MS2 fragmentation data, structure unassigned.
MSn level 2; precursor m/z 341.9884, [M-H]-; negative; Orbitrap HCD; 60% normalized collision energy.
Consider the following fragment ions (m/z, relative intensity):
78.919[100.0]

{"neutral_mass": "342.9956", "formula": "C15H10BrN3O2", "groups": "amide; benzene ring; pyridine; aryl bromide", "name": "2-BROMO-N-[3-(PYRIDIN-2-YL)-1,2-OXAZOL-5-YL]BENZAMIDE", "smiles": "O=C(Nc1cc(-c2ccccn2)no1)c1ccccc1Br"}
